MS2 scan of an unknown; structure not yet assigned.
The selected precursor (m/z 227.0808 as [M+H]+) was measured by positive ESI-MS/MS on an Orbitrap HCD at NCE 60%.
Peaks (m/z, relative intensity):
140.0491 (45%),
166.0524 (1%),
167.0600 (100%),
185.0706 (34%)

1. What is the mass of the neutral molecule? 226.0742
2. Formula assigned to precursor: C13H11N2O2+
3. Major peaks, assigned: 185.0706 C11H9N2O+; 167.0600 C11H7N2+
4. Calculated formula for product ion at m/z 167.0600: C11H7N2+
5. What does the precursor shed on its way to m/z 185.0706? C2H2O
6. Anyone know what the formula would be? C13H10N2O2
7. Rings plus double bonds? 10
8. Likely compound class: Alkaloids and derivatives / Harmala alkaloids
9. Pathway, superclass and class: Alkaloids; Tryptophan alkaloids
10. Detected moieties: ester; methoxy; benzene ring; pyridine; indole
11. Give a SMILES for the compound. n1ccc2c([nH]c3ccccc32)c1C(=O)OC
12. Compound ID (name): Methyl 9H-pyrido(3,4-b)indole-1-carboxylate
13. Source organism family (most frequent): Simaroubaceae
